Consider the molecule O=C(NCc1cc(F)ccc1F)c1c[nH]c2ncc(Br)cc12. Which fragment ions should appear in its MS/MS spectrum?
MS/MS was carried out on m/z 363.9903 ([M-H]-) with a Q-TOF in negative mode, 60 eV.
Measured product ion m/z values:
high (30-100%): 78.920 [Br-]; 194.957 [C7H4BrN2-]. mid (5-30%): 115.029 [C7H3N2-]; 193.948 [C7H3BrN2-]; 219.952 [C8H3BrN3-]. low (0-5%): 140.026; 141.032.
